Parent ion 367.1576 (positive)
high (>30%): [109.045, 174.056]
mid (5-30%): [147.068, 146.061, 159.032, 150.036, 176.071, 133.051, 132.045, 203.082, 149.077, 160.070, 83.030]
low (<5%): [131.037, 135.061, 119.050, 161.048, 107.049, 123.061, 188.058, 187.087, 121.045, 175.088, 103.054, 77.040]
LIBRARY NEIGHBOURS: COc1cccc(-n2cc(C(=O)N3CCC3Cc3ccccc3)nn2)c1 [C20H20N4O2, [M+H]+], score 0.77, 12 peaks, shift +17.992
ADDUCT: [M+H]+
FORMULA: C20H19FN4O2
DIAGNOSTIC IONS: 109.045 = fluorobenzyl
SMILES: COc1cccc(-n2cc(C(=O)N3CC(C)(c4ccccc4F)C3)nn2)c1
NAME: 4-[3-(2-fluorophenyl)-3-methylazetidine-1-carbonyl]-1-(3-methoxyphenyl)-1H-1,2,3-triazole
INSTRUMENT: Bruker timsTOF Pro 2
COLLISION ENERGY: 40 eV
CCS: 192.2
